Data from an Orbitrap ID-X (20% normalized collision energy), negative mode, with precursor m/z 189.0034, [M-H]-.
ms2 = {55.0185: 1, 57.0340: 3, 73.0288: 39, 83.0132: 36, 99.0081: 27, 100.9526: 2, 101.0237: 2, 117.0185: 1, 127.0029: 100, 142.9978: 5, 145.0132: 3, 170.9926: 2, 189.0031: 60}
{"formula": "C6H6O7", "fragments": "127.0029 C5H3O4-, 83.0132 C4H3O2-, 73.0288 C3H5O2-", "class": "Organic acids and derivatives / Carboxylic acids and derivatives", "np_class": "Amino acids and Peptides > Small peptides", "name": "Garcinia lactone", "smiles": "O=C1CC(O)(C(=O)O)C(C(=O)O)O1", "main_family": "Clusiaceae"}
